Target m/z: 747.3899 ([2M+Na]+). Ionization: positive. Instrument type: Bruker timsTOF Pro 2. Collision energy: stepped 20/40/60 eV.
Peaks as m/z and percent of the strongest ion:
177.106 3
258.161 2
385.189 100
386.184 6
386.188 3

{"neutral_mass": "362.2006", "formula": "C20H27FN2O3", "groups": "carboxylic acid; amide; tertiary amine; benzene ring; piperidine; aryl fluoride", "name": "4-{1-[(3-fluorophenyl)methyl]piperidine-3-amido}cyclohexane-1-carboxylic acid", "smiles": "N1(Cc2cccc(F)c2)CCCC(C(=O)NC2CCC(C(=O)O)CC2)C1"}
